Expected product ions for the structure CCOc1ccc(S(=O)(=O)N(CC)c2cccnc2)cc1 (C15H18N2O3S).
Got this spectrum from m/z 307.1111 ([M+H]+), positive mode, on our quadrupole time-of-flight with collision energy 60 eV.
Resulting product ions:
78.034|3
79.042|8
80.049|10
107.061|100
121.076|3
